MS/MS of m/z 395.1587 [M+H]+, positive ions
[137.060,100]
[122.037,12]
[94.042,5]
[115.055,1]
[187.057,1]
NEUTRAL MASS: 394.1504
FORMULA: C20H21F3N2O3
PRECURSOR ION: C20H22F3N2O3+
SMILES: COc1cc(CN(C)C(=O)NC2CC2c2ccc(F)cc2)ccc1OC(F)F
INSTRUMENT: Bruker timsTOF Pro 2
COLLISION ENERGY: 60 eV
CCS: 193.1
